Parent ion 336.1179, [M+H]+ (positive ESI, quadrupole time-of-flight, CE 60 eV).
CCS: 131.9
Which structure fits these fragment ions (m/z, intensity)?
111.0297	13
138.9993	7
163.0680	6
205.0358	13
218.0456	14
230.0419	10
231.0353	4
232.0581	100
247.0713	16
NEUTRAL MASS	335.1104
FRAGMENTS	247.0713 C13H12FN2S+, 232.0581 C13H11FNS+, 230.0419 C13H9FNS+, 218.0456 C12H9FNS+, 205.0358 C11H8FNS+
FORMULA	C16H18FN3O2S
SMILES	NC(CO)C(=O)NC1CCCc2nc(-c3ccc(F)cc3)sc21
NAME	(2R)-2-amino-N-[2-(4-fluorophenyl)-4,5,6,7-tetrahydro-1,3-benzothiazol-7-yl]-3-hydroxypropanamide
